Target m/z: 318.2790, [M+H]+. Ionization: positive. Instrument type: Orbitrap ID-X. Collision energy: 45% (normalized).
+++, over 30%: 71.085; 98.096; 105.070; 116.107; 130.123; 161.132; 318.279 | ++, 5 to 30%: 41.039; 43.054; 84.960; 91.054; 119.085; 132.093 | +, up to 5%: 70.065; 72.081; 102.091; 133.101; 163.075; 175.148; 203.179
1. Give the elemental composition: C21H35NO
2. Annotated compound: Amorolfine
3. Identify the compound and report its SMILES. CCC(C)(C)c1ccc(CC(C)CN2CC(C)OC(C)C2)cc1
